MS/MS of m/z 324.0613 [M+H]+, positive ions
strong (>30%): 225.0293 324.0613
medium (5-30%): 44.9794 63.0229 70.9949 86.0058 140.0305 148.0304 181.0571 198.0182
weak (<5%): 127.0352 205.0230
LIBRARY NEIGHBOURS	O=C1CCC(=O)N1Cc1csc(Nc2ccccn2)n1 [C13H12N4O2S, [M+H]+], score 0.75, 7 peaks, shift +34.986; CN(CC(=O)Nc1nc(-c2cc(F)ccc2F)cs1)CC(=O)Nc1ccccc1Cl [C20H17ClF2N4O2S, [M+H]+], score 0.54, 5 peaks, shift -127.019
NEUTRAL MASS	323.0540
FORMULA	C14H11F2N3O2S
PRECURSOR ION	C14H12F2N3O2S+
RDBE	10
GROUPS	imide, aniline nitrogen, benzene ring, thiazole, aryl fluoride
SMILES	c1sc(Nc2c(F)cccc2F)nc1CN1C(=O)CCC1=O
INSTRUMENT	Orbitrap ID-X, MSn scans merged into one pseudo-MS2
COLLISION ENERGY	NCE 20/40/45/60 merged
